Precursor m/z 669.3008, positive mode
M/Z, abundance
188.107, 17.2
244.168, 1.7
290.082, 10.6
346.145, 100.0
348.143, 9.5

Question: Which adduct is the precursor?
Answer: [2M+Na]+
Question: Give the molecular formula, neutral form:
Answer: C17H25NO3S
Question: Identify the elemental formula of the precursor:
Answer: C34H50N2NaO6S2+
Question: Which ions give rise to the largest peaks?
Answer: 346.145 C17H25NNaO3S+; 290.082 C13H17NNaO3S+; 188.107 C12H14NO+
Question: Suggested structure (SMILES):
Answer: CC(C)(C)N(CCS(C)(=O)=O)C(=O)c1ccc2c(c1)CCC2
Question: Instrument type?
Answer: Bruker timsTOF Pro 2
Question: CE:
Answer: stepped 20/40/60 eV
Question: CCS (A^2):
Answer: 255.8
